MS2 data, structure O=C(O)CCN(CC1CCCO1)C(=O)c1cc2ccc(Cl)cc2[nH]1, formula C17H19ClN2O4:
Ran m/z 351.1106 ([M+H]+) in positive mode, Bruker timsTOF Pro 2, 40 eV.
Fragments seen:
85.066: 6 <C5H9O+>
112.076: 3 <C6H10NO+>
114.092: 31 <C6H12NO+>
123.001: 7
150.011: 15 <C8H5ClN+>
156.103: 2 <C8H14NO2+>
164.027: 3
174.113: 29 <C8H16NO3+>
178.006: 100 <C9H5ClNO+>
